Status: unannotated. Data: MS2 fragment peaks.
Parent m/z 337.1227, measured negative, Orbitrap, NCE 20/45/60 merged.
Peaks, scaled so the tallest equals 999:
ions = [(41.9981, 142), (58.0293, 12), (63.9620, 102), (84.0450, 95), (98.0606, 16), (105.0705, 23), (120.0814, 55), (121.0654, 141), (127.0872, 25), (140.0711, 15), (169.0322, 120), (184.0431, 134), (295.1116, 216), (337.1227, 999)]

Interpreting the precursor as [M-H]- gives M = 337.1227 + 1.0073, i.e. 338.1300 Da.
Mass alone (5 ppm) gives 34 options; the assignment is C16H22N2O4S, error -0.2 ppm, RDBE 7.
Reading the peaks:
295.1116 C14H19N2O3S-, loss of ketene (C2H2O)
184.0431 C8H10NO2S-, loss of C8H11NO2
169.0322 C8H9O2S-, loss of C8H12N2O2
63.9620 O2S-, loss of C16H21N2O2
41.9981 CNO-, loss of C15H21NO3S; cyanate
Possible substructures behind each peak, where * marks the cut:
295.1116 *N1CCCC(C(=O)NS(=O)(=O)c2ccc(C)c(C)c2)C1
184.0431 *NS(=O)(=O)c1ccc(C)c(C)c1
169.0322 *S(=O)(=O)c1ccc(C)c(C)c1
Match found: C16H22N2O4S / O=S(=O)(NC(=O)C1CCCN(C(C)=O)C1)c1ccc(C)c(C)c1
